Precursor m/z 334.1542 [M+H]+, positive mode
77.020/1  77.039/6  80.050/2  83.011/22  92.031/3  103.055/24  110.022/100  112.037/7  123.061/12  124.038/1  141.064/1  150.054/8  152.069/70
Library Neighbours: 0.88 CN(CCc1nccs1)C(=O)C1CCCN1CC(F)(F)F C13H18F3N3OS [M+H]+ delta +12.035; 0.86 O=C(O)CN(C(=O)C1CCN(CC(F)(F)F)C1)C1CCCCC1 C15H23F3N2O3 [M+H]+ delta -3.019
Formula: C15H19F4N3O
Groups: tertiary amine, urea, benzene ring, pyrrolidine, trifluoromethyl, aryl fluoride
Smiles: O=C(NCCc1ccccc1F)NC1CCN(CC(F)(F)F)C1
Instrument: Bruker timsTOF Pro 2
Collision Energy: 60 eV
Ccs: 167.1
